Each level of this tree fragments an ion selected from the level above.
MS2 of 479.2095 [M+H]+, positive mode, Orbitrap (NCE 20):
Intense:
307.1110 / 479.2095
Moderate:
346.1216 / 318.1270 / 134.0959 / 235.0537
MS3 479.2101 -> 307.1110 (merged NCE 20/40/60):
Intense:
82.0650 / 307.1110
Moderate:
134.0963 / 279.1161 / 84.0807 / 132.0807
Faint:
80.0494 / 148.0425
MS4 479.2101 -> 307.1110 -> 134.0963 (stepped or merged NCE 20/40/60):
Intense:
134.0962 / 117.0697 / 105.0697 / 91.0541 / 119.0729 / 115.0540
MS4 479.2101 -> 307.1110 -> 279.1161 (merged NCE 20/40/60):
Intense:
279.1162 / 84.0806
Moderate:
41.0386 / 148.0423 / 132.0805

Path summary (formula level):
C26H31N4O3S+ -(C11H12N2)-> C15H19N2O3S+ -(C6H7NO3S)-> C9H12N+
C26H31N4O3S+ -(C11H12N2)-> C15H19N2O3S+ -(CO)-> C14H19N2O2S+
Formula: C26H30N4O3S
Smiles: Cc1nn(-c2ccccc2)c(C)c1S(=O)(=O)N1CCC(C(=O)N2CCc3ccccc3C2)CC1
Name: 2-{1-[(3,5-DIMETHYL-1-PHENYL-1H-PYRAZOL-4-YL)SULFONYL]PIPERIDINE-4-CARBONYL}-1,2,3,4-TETRAHYDROISOQUINOLINE
